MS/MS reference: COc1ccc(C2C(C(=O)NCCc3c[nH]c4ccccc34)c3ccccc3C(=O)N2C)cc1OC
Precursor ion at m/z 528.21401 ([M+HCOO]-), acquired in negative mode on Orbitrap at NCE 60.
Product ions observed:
S over 30%: 158.05981 266.08075
M 5 to 30%: 41.99797 [CNO-] 44.99760 122.03626 123.00799 123.04414 160.03922 224.08261 251.06943 280.09692 [C17H14NO3-]
